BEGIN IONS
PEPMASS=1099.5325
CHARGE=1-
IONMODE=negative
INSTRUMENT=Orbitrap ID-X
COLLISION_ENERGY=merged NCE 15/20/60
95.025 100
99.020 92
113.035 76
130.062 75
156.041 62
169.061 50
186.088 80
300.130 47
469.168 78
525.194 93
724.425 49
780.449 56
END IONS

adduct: [M+Cl]-
formula: C50H80N8O17
np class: Amino acids and Peptides / Oligopeptides
smiles: C(C)C(C)CC(C)CCCCCCCCC(=O)NC1CC(O)C(O)NC(=O)C2C(O)CCN2C(=O)C(C(O)CC(N)=O)NC(=O)C(C(O)C(O)c2ccc(O)cc2)NC(=O)C2CC(O)CN2C(=O)C(C(C)O)NC1=O
name: Pneumocandin B0
